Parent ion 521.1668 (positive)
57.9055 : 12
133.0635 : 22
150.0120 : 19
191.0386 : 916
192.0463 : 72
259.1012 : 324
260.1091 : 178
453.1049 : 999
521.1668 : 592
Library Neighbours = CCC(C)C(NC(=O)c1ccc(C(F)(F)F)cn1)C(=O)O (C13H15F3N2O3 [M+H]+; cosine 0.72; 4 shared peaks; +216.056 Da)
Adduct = [M+H]+
Formula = C27H28N4O3S2
Smiles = Cc1cc(OCc2nnc(SC3CCCC3)n2-c2cccnc2)ccc1-c1ccc(S(C)(=O)=O)cc1
Instrument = Orbitrap ID-X
Collision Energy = 20% (normalized)
